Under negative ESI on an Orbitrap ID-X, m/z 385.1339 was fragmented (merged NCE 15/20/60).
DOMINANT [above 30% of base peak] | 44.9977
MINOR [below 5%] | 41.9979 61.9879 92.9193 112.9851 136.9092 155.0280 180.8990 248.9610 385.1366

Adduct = [M+HCOO]-
Neutral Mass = 340.1358
Formula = C18H20N4OS
Smiles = Cn1nccc1-c1ccc(CCNC(=O)NCc2cccs2)cc1
